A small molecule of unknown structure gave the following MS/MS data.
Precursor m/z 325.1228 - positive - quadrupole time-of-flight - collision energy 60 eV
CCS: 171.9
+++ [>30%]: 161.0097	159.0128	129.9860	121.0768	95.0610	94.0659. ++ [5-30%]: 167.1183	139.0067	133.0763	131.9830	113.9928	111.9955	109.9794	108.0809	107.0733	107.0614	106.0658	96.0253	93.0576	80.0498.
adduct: [M+H]+
formula: C15H18ClFN4O
smiles: Cn1cc(C2OCCCC2CNc2ncc(Cl)cc2F)cn1
